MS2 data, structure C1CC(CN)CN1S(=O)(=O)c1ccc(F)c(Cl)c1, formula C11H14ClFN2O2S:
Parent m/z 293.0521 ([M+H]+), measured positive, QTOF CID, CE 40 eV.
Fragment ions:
strong (>30%): 128.991 156.997 192.953
medium (5-30%): 82.066
weak (<5%): 83.073 108.985
